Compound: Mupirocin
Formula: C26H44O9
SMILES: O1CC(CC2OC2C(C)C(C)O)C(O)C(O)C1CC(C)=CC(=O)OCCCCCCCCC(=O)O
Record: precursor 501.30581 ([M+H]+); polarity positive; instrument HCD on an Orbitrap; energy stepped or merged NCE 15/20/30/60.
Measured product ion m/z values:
69.03311:0.600 C4H5O+
83.04876:0.589 C5H7O+
111.04373:0.468 C6H7O2+
265.14281:0.745 C15H21O4+
273.14807:0.455 C17H21O3+
291.15877:0.932 C17H23O4+
309.16940:1.000 C17H25O5+
327.17994:0.502 C17H27O6+
